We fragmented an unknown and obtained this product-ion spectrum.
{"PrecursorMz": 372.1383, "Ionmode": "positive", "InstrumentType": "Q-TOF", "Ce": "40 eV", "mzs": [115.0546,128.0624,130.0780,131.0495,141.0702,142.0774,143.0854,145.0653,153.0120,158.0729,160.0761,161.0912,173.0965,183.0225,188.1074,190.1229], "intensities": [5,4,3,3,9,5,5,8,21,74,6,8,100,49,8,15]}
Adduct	[M+H]+
Formula	C19H21N3O3S
Groups	methoxy, urea, benzene ring, thiazole
Smiles	COc1ccc2c(c1)C1(CC1)CN(C(=O)Nc1nc3c(s1)COCC3)C2
